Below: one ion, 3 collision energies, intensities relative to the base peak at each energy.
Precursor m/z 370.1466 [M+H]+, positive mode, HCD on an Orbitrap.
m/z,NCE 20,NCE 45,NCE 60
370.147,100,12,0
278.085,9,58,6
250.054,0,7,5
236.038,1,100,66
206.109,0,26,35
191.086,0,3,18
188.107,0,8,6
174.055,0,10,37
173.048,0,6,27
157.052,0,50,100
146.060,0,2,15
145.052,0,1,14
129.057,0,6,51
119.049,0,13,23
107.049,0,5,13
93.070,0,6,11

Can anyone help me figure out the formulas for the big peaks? 278.085 C14H16NO3S+, 236.038 C11H10NO3S+, 206.109 C16H14+, 191.086 C15H11+, 107.049 C7H7O+, 93.070 C7H9+
What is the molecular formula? C21H23NO3S
Putative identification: Imrecoxib
Best-matching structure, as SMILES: CCCN1CC(c2ccc(S(C)(=O)=O)cc2)=C(c2ccc(C)cc2)C1=O
